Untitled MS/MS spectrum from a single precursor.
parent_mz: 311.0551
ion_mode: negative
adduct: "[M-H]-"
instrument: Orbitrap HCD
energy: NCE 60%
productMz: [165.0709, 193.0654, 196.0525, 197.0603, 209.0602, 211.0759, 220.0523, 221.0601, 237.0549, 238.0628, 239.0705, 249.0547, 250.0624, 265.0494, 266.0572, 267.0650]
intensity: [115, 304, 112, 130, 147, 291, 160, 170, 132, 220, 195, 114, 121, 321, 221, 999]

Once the [M-H]- adduct is accounted for, M = 311.0551 + 1.0073 = 312.0624 Da.
Q: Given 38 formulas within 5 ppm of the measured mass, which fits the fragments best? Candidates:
C11H13N4O5P +0.1 ppm, 100%
C6H16F3N4O3PS -2.9 ppm, 100%
C17H12O6 -3.2 ppm, 100%
C8H14FN4O6P -3.6 ppm, 100%
Result: C17H12O6 (-3.2 ppm, RDBE 12). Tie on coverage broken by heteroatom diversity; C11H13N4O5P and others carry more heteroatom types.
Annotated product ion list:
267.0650 C16H11O4-, loss of carbon dioxide (CO2)
266.0572 C16H10O4-, loss of CHO2
265.0494 C16H9O4-, loss of formic acid (or H2O + CO) (CH2O2)
239.0705 C15H11O3-, loss of C2O3
238.0628 C15H10O3-, loss of C2HO3
Possible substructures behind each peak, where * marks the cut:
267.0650 *c1cc(-c2ccc(O)c(O)c2)c2cc(O)c(O)cc2c1
266.0572 *c1cc(-c2ccc(O)c(O)c2)c2cc(O)c(O)cc2c1
265.0494 *c1cc(-c2ccc(O)c(O)c2)c2cc(O)c(O)cc2c1
Assigned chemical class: Naphthalenecarboxylic acids and derivatives
The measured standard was KS IV (C17H12O6), SMILES O=C(O)c1cc(-c2ccc(O)c(O)c2)c2cc(O)c(O)cc2c1.
